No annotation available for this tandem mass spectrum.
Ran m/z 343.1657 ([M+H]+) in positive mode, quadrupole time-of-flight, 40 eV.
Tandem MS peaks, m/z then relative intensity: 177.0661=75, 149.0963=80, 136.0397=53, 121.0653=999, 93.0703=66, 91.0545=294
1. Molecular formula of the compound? C19H22N2O4
2. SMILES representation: c1ccc(OC)c(CC(C)N(C)C(=O)c2ccc(C(=O)O)c(C)n2)c1
